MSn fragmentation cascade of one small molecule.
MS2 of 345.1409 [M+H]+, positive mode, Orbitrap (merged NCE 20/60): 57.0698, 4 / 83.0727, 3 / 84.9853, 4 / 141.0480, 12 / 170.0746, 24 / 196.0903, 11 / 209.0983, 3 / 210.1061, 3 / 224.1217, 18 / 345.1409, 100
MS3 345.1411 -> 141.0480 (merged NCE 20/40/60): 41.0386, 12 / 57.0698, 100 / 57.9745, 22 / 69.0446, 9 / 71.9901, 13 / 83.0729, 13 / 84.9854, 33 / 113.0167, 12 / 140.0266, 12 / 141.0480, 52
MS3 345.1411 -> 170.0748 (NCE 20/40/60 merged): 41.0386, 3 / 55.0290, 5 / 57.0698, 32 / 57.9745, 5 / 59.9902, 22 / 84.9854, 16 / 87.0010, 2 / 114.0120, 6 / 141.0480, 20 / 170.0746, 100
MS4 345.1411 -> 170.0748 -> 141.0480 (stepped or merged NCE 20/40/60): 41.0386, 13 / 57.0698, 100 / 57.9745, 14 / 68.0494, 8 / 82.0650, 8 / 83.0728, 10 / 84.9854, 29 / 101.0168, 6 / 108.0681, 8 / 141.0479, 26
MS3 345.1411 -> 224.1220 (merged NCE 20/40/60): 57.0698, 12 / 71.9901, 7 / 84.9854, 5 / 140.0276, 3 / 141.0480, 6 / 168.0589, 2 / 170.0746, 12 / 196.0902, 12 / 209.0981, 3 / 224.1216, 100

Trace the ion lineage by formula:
C14H25N4O2S2+ -(C8H16N2O2S)-> C6H9N2S+
C14H25N4O2S2+ -(C7H13NO2S)-> C7H12N3S+ -(CH3N)-> C6H9N2S+
C14H25N4O2S2+ -(C3H7NO2S)-> C11H18N3S+
Question: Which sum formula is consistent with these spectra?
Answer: C14H24N4O2S2
Question: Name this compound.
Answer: N-[1-(5-tert-butyl-1,3,4-thiadiazol-2-yl)piperidin-3-yl]cyclopropanesulfonamide
Question: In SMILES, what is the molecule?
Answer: CC(C)(C)c1nnc(N2CCCC(NS(=O)(=O)C3CC3)C2)s1
